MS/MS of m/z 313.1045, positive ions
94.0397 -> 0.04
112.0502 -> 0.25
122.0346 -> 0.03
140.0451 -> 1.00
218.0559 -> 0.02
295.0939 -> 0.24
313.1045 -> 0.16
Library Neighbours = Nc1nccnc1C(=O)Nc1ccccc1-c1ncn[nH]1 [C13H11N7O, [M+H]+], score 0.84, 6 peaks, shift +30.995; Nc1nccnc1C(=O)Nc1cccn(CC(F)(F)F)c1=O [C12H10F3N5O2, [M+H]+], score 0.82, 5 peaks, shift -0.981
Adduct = [M+H]+
Candidate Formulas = C14H12N6O3 (+0.4 ppm), C10H17FN2O8 (+1.1 ppm), C9H13ClN10O (+3.2 ppm); 32 CHNOPSFCl formulas within 5 ppm
Formula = C14H12N6O3
Fragments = 295.0939 C14H11N6O2+; 122.0346 C5H4N3O+; 94.0397 C4H4N3+
Smiles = Nc1nccnc1C(=O)Nc1cccc(N2C(=O)CNC2=O)c1
Instrument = Orbitrap ID-X
Collision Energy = NCE 20
